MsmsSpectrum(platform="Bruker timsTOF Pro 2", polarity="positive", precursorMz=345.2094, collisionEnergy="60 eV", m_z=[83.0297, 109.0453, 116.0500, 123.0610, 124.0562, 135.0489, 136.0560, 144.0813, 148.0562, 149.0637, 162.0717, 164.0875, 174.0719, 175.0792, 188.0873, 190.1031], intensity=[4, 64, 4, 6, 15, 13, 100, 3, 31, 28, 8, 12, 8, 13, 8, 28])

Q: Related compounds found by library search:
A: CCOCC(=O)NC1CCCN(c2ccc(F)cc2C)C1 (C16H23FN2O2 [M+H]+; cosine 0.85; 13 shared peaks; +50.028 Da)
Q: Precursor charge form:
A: [M+H]+
Q: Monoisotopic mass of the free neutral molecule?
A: 344.2012
Q: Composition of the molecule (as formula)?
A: C19H25FN4O
Q: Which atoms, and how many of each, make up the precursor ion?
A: C19H26FN4O+
Q: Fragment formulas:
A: 148.0562 C9H7FN+, 136.0560 C8H7FN+, 109.0453 C7H6F+
Q: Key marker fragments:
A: 109.0453 = fluorobenzyl
Q: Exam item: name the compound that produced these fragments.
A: N-{[5-fluoro-2-(4-methoxypiperidin-1-yl)phenyl]methyl}-N,4-dimethylpyrimidin-2-amine
Q: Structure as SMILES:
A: O(C)C1CCN(c2ccc(F)cc2CN(C)c2nccc(C)n2)CC1
